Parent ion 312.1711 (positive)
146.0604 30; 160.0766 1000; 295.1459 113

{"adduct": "[M+H]+", "formula": "C18H21N3O2", "groups": "amide, aniline nitrogen, benzene ring", "smiles": "CCN(C(=O)CNc1cccc(C)c1C(N)=O)c1ccccc1", "instrument": "Bruker timsTOF Pro 2", "collision_energy": "20 eV", "ccs": "174.5"}
